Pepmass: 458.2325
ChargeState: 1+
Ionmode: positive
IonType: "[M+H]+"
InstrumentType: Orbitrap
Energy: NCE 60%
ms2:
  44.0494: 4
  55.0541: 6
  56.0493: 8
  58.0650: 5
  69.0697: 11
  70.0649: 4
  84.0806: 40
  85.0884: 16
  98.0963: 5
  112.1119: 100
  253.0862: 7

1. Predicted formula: C29H31NO4
2. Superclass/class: Hydroxyflavonoids
3. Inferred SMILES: CC1=C(c2ccc(O)cc2)C(c2ccc(OCCN3CCCCC3)cc2)Oc2cc(O)ccc21
4. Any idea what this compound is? rac-Acolbifene
